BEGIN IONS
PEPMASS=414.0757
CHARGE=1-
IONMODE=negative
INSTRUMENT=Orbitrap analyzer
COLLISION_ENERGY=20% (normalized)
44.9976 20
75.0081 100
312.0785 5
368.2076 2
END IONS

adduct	[M-H]-
candidate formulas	C17H19FNO8P (-0.6 ppm), C21H18ClNO6 (+1.7 ppm), C15H19ClFN7S2 (+3.3 ppm), C23H17N3OS2 (+4.0 ppm), C14H21Cl2F2N5OS (+4.3 ppm); 115 CHNOPSFCl formulas within 5 ppm
formula	C21H18ClNO6
fragments	312.0785 C18H15ClNO2-; 75.0081 C2H3O3-; 44.9976 CHO2-
class	Organoheterocyclic compounds > Indoles and derivatives > Benzoylindoles
smiles	COc1ccc2c(c1)c(CC(=O)OCC(=O)O)c(C)n2C(=O)c1ccc(Cl)cc1
name	acemetacin
